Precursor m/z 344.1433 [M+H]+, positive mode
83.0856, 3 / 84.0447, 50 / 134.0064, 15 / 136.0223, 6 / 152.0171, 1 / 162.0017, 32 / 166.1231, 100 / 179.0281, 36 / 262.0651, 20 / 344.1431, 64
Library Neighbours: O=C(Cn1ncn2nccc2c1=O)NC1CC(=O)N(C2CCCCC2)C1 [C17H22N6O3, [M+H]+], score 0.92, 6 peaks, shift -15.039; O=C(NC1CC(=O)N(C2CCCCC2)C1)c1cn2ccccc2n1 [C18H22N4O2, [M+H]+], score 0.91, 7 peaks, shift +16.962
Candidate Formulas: C18H21N3O2S (+1.7 ppm), C15H19F2N3O4 (+4.8 ppm), C13H21F4N3OS (+5.5 ppm), C15H23Cl2N5 (+8.7 ppm); 59 CHNOPSFCl formulas within 10 ppm
Formula: C18H21N3O2S
Smiles: O=C(NC1CC(=O)N(C2CCCCC2)C1)c1cnc2ccsc2c1
Instrument: Bruker timsTOF Pro 2
Collision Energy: stepped 20/40/60 eV
Ccs: 190.6
